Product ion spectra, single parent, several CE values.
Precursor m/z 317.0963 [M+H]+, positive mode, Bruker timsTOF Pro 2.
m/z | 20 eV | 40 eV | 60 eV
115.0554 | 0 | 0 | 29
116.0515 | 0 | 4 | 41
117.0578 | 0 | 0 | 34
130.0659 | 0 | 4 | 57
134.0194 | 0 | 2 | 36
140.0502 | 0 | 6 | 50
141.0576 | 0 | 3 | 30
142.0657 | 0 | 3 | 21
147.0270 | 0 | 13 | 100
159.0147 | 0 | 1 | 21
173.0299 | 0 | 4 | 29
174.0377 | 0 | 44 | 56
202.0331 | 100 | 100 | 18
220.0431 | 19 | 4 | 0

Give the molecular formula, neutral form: C16H16N2O3S
Canonical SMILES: s1cc(C(=O)N(CC(=O)O)C2CC2)nc1-c1ccccc1C
